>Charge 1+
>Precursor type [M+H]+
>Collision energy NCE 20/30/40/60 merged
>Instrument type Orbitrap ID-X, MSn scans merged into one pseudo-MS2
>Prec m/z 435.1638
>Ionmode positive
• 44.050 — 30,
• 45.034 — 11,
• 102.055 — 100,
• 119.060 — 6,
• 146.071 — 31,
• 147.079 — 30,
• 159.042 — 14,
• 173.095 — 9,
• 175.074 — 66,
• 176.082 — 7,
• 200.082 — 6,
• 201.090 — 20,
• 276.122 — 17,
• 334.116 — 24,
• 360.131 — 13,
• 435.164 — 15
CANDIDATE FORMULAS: C21H21F3N4O3 (-0.1 ppm), C20H32Cl2N2O2S (+0.8 ppm), C20H28F2O6S (-2.2 ppm), C22H26O9 (-2.7 ppm), C23H30O4S2 (-4.7 ppm); 105 CHNOPSFCl formulas within 5 ppm
FORMULA: C21H21F3N4O3
SMILES: Cc1nc2ccc(NCc3cccc(C(F)(F)F)c3)cc2n(CCNC(=O)CO)c1=O
